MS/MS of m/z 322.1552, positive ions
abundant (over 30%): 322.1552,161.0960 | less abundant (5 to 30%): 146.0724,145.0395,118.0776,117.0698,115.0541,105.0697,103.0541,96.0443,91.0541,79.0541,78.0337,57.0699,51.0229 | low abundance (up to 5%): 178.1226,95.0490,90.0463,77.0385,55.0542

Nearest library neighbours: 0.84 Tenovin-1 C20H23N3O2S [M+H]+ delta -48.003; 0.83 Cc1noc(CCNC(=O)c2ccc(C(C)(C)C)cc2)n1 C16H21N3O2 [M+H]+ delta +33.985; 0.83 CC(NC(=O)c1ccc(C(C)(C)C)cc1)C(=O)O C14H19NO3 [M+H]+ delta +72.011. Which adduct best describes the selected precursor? [M+H]+. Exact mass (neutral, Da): 321.1477. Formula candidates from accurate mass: C10H21FN7O2P (+0.3 ppm), C19H19N3O2 (+0.6 ppm), C9H17F2N9O2 (+1.9 ppm), C16H23ClF3N (+2.5 ppm), C16H20FN3O3 (-2.9 ppm); 17 CHNOPSFCl formulas within 5 ppm. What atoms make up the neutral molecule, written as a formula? C19H19N3O2. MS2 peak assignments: 161.0960 C11H13O+; 118.0776 C9H10+; 117.0698 C9H9+. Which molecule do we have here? 4-TERT-BUTYL-N-[3-(PYRIDIN-2-YL)-1,2-OXAZOL-5-YL]BENZAMIDE. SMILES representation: CC(C)(C)c1ccc(C(=O)Nc2cc(-c3ccccn3)no2)cc1. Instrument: Orbitrap ID-X, MSn scans merged into one pseudo-MS2. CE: NCE 20/30/40/60 merged.
